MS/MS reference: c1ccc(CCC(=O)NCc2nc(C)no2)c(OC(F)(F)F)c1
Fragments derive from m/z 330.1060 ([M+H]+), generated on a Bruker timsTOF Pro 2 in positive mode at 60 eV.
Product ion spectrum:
**high [above 30% of base peak]** 77.0390 [C6H5+] / 103.0551 / 109.0457
**mid [5-30%]** 83.0296 / 85.0402 [C3H5N2O+]
**low [below 5%]** 97.0461 / 102.0473 / 121.0452 / 123.0609 / 149.0405
